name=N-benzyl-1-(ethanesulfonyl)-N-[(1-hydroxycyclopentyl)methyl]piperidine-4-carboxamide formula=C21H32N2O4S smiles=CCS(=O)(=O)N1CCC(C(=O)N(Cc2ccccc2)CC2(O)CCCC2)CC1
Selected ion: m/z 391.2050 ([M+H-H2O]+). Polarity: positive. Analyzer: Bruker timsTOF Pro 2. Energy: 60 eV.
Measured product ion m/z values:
m/z          Relative     assignment
91.0546      100          C7H7+
84.0811      24           C5H10N+
81.0703      8            C6H9+
82.0655      7            C5H8N+
122.0273     6            C3H8NO2S+
79.0544      6            C6H7+
65.0391      4            C5H5+
129.0706     2
